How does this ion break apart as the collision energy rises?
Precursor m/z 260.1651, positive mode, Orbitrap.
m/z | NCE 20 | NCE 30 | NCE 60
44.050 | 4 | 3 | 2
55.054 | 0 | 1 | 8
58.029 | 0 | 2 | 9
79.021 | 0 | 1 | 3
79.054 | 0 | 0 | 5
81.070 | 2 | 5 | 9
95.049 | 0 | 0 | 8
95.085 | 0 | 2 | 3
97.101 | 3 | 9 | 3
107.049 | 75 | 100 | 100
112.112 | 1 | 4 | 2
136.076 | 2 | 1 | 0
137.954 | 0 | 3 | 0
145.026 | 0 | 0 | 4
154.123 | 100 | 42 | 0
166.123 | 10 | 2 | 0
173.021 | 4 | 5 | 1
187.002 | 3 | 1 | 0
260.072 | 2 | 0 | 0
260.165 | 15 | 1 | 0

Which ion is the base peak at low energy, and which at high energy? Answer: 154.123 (C9H16NO+) and 107.049 (C7H7O+), respectively.
1. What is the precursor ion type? [M+H-H2O]+
2. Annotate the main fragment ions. 166.123 C10H16NO+; 154.123 C9H16NO+; 107.049 C7H7O+
3. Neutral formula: C16H23NO3
4. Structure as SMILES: O=C(CC1(O)CCCCC1)N(C)Cc1ccc(O)cc1
